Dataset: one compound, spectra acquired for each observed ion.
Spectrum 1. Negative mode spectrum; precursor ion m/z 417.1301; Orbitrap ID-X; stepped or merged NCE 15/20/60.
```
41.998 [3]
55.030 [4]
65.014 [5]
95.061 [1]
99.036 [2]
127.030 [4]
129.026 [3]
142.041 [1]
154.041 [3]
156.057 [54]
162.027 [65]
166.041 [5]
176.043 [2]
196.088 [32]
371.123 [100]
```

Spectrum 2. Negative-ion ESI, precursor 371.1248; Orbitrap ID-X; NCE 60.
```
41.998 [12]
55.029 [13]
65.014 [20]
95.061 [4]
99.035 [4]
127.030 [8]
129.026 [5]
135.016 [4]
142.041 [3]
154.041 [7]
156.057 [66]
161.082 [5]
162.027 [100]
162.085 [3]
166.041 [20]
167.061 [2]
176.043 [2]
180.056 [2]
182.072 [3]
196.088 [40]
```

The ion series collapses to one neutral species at 372.1319 from 417.1301 as [M+HCOO]-; 372.1321 from 371.1248 as [M-H]-.
- What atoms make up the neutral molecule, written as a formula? C15H16F4N6O
- Fragment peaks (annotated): from the [M-H]- precursor, 156.057 C9H6N3-; 127.030 C8H3N2-; 41.998 CNO-
- Putative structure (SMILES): Cc1nc(N(C)CC2CN(c3cc(C(F)(F)F)ncn3)C2)[nH]c(=O)c1F
